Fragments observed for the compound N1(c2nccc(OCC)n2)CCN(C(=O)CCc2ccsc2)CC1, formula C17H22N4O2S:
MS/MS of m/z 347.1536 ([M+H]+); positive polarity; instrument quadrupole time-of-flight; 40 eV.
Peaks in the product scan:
m/z|Abund
138.067|100
209.141|48
97.011|43
166.098|35
181.109|21
111.027|20
164.083|7
140.083|4
182.064|3
112.051|3
136.051|3
207.125|2
